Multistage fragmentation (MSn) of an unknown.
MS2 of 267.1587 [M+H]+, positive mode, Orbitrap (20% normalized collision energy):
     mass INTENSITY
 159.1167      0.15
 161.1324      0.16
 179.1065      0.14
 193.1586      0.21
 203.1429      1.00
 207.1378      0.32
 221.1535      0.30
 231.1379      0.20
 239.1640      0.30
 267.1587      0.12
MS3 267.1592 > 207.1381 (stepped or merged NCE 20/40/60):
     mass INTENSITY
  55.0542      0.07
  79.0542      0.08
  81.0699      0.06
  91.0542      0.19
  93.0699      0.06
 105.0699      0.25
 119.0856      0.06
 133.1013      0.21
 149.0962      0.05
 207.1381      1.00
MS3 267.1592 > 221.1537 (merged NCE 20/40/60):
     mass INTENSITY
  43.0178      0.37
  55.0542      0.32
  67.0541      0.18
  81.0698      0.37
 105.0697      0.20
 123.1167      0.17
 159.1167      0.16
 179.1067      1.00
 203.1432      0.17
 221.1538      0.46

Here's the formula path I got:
C15H23O4+ -(C2H4O2)-> C13H19O2+
C15H23O4+ -(CH2O2)-> C14H21O2+
Formula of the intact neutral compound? C15H22O4. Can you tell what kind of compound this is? Dioxolopyrans. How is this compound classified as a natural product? Terpenoids / Sesquiterpenoids / Arteminisin. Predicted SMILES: CC1CCC2C(C)C(=O)OC3OC4(C)CCC1C32O4. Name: Deoxyartemisinin. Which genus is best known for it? Artemisia.
